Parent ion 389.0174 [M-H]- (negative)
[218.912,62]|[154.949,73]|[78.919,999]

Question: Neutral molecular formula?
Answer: C14H19BrN2O4S
Question: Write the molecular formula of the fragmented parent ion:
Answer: C14H18BrN2O4S-
Question: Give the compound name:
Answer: 3-bromo-4-{[2-(piperidin-1-yl)ethyl]sulfamoyl}benzoic acid
Question: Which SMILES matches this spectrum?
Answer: c1cc(S(=O)(=O)NCCN2CCCCC2)c(Br)cc1C(=O)O
Question: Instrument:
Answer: Bruker timsTOF Pro 2
Question: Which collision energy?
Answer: 60 eV
Question: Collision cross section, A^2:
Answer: 180.4
